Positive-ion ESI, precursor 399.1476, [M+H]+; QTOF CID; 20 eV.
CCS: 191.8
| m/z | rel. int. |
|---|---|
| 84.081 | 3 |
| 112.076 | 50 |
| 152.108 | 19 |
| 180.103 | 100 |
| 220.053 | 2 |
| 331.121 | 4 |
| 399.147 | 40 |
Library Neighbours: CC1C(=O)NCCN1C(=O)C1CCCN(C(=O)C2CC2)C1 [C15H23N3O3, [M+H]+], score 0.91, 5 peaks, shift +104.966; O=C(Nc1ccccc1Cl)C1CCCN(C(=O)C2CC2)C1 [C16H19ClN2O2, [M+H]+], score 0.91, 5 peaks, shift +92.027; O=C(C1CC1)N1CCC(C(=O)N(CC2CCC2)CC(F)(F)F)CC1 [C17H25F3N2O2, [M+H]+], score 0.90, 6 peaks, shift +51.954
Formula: C22H23ClN2O3
Fragments: 331.121 C18H20ClN2O2+, 180.103 C10H14NO2+, 152.108 C9H14NO+, 112.076 C6H10NO+
Diagnostic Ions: 84.081 = tetrahydropyridinium (piperidine type)
Rdbe: 12
Smiles: O=C(Nc1ccccc1Oc1ccccc1Cl)C1CCN(C(=O)C2CC2)CC1
